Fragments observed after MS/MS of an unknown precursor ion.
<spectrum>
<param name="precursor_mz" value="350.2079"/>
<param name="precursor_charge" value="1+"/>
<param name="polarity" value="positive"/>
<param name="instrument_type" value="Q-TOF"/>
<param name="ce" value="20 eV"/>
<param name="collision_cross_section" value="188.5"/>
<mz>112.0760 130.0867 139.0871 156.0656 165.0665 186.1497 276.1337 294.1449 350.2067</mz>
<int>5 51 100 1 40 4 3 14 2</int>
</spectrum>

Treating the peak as [M+H]+ leaves a neutral of 350.2079 - 1.0073 = 349.2006 Da.
Elemental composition C18H27N3O4 (+1.3 ppm, RDBE 7), picked from 28 formulas within 10 ppm.
Fragment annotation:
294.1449 C14H20N3O4+, loss of butene (C4H8)
186.1497 C10H20NO2+, loss of C8H8N2O2
165.0665 C8H9N2O2+, loss of C10H19NO2
139.0871 C7H11N2O+, loss of C11H17NO3
130.0867 C6H12NO2+, loss of C12H16N2O2
112.0760 C6H10NO+, loss of C12H18N2O3
Cleaved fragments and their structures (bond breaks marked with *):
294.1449 *OC(=O)C1CCCC1NC(=O)Nc1cccn(CC)c1=O
186.1497 *NC1CCCC1C(=O)OC(C)(C)C
165.0665 *C(=O)Nc1cccn(CC)c1=O
139.0871 *Nc1cccn(CC)c1=O
Match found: C18H27N3O4 / CCn1cccc(NC(=O)NC2CCCC2C(=O)OC(C)(C)C)c1=O
